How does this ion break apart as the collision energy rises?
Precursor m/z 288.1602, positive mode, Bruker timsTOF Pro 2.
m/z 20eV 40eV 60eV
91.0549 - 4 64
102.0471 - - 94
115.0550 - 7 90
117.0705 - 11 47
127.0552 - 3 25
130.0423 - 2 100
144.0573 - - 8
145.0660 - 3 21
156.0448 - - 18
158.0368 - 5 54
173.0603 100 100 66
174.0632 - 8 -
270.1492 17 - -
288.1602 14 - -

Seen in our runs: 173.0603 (C11H9O2+) tops the low-energy scan, 130.0423 (C9H6O+) tops the high-energy scan.
1. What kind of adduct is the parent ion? [M+H]+
2. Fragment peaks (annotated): 270.1492 C17H20NO2+; 173.0603 C11H9O2+; 158.0368 C10H6O2+; 156.0448 C10H6NO+; 145.0660 C10H9O+; 130.0423 C9H6O+; 127.0552 C10H7+; 117.0705 C9H9+
3. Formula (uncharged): C17H21NO3
4. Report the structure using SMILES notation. CCc1oc2ccccc2c1C(=O)N(C)CC1CC(O)C1
